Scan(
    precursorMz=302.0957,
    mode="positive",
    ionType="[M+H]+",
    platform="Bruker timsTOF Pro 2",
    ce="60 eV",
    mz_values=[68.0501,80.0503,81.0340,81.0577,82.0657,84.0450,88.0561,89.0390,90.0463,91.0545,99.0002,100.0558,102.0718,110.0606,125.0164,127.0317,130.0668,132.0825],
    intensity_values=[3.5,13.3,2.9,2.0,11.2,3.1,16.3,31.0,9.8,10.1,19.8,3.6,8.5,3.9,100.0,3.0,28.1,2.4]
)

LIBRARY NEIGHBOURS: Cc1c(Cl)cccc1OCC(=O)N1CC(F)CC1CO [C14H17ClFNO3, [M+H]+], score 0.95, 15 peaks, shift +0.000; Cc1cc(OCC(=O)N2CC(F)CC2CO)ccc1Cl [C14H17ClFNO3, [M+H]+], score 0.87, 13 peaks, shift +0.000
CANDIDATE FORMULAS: C14H17ClFNO3 (+1.1 ppm), C10H10F3N7O (-4.9 ppm), C12H13F6NO (-5.7 ppm), C12H16ClF4NO (+9.2 ppm), C11H16F4NO2P (+9.8 ppm); 44 CHNOPSFCl formulas within 10 ppm
FORMULA: C14H17ClFNO3
FRAGMENTS: 130.0668 C6H9FNO+; 102.0718 C5H9FN+; 100.0558 C5H7FN+; 91.0545 C7H7+; 90.0463 C7H6+; 89.0390 C7H5+; 88.0561 C4H7FN+; 82.0657 C5H8N+
SMILES: Cc1cc(Cl)ccc1OCC(=O)N1CC(F)CC1CO
